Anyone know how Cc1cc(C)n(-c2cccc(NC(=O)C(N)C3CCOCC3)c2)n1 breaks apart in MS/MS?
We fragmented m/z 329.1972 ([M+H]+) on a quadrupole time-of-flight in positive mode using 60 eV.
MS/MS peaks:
67.054	158	C5H7+
77.038	155	C6H5+
79.054	185	C6H7+
80.049	74	C5H6N+
92.049	95	C6H6N+
96.081	73	C6H10N+
97.065	394	C6H9O+
103.054	85
120.081	94
130.066	339
131.060	76	C8H7N2+
131.073	108
132.069	999	C8H8N2+
145.076	148	C9H9N2+
146.085	155	C9H10N2+
147.091	147	C9H11N2+
148.088	158
173.096	276
188.119	684	C11H14N3+
214.098	81	C12H12N3O+
